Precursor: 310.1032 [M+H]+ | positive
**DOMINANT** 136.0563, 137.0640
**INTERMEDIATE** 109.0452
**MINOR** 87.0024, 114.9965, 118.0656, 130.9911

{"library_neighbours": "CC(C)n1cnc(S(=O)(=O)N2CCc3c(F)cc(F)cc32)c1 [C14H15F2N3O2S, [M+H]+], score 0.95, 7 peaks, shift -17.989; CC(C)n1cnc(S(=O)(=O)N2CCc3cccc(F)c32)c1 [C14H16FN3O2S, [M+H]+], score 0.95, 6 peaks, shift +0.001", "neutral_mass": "309.0947", "candidate_formulas": "C14H16FN3O2S (+3.9 ppm), C9H17ClFN7S (+6.6 ppm), C9H16F5N3OS (+8.1 ppm); 50 CHNOPSFCl formulas within 10 ppm", "formula": "C14H16FN3O2S", "fragments": "136.0563 C8H7FN+, 109.0452 C7H6F+", "name": "4-fluoro-1-{[1-(propan-2-yl)-1H-imidazol-4-yl]sulfonyl}-2,3-dihydro-1H-indole", "smiles": "CC(C)n1cnc(S(=O)(=O)N2CCc3c(F)cccc32)c1", "instrument": "Bruker timsTOF Pro 2", "collision_energy": "40 eV"}
